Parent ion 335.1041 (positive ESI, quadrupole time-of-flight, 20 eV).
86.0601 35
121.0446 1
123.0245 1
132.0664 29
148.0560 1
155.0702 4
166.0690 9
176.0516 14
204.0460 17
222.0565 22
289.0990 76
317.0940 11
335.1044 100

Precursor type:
[M+H]+
Candidate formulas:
C16H21ClF2OS (-0.4 ppm), C16H15FN2O5 (+1.0 ppm), C14H17F3N2O2S (+1.6 ppm), C8H20ClFN6O3S (-6.6 ppm), C12H16F6N2S (+8.9 ppm); 90 CHNOPSFCl formulas within 10 ppm
Proposed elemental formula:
C16H15FN2O5
Determine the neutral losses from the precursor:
H2O (water) to 317.0940, CH2O2 (formic acid (or H2O + CO)) to 289.0990
Substructure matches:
carboxylic acid, amide, benzene ring, morpholine, aryl fluoride
What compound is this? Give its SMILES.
O=C(O)C1COCCN1C(=O)Cc1coc(-c2ccc(F)cc2)n1
Identified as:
4-{2-[2-(4-fluorophenyl)-1,3-oxazol-4-yl]acetyl}morpholine-3-carboxylic acid
